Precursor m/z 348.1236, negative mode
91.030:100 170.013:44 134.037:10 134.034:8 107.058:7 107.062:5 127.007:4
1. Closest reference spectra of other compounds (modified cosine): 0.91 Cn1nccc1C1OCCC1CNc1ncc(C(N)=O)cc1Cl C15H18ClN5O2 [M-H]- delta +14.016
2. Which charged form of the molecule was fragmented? [M-H]-
3. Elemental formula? C16H20ClN5O2
4. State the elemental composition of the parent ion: C16H19ClN5O2-
5. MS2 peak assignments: 170.013 C6H5ClN3O-, 127.007 C5H4ClN2-, 107.062 C6H7N2-, 91.030 C5H3N2-
6. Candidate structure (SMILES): CCn1nccc1C1OCCC1CNc1ncc(C(N)=O)cc1Cl
7. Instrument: Bruker timsTOF Pro 2
8. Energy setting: 60 eV
9. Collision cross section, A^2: 181.8
